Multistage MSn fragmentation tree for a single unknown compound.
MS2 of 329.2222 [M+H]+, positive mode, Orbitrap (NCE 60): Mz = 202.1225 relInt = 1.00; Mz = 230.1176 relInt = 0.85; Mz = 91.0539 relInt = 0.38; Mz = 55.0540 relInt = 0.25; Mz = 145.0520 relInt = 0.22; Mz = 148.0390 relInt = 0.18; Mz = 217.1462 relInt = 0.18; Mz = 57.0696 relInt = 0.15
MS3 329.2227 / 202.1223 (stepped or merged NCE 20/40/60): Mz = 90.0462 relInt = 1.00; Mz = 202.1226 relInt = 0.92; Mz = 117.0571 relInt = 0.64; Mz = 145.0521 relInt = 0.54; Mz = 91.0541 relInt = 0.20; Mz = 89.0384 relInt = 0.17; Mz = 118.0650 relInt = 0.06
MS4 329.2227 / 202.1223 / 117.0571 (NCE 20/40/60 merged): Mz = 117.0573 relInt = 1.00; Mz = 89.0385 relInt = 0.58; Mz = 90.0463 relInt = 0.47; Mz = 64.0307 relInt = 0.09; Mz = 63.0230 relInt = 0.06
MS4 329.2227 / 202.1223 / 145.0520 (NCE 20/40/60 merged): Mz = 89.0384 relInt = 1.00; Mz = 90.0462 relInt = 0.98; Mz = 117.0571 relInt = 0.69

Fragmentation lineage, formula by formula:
C20H29N2O2+, minus C7H13NO gives C13H16NO+, minus C5H9O gives C8H7N+
C20H29N2O2+, minus C7H13NO gives C13H16NO+, minus C4H9 gives C9H7NO+
FORMULA: C20H28N2O2
NAME: 1,3-Bis((S)-4-(tert-butyl)-4,5-dihydrooxazol-2-yl)benzene
SMILES: CC(C)(C)C1COC(c2cccc(C3=NC(C(C)(C)C)CO3)c2)=N1
